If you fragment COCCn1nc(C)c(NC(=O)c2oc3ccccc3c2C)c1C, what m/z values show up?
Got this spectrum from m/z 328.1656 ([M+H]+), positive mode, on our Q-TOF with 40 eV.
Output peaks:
95.062  3
103.055  5
105.071  6
110.072  4
121.077  4
123.092  3
133.066  5
136.088  5
159.045  100
164.083  6
168.114  12
239.082  4
254.105  4
270.124  6
296.140  6
328.167  8
CCS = 186.3
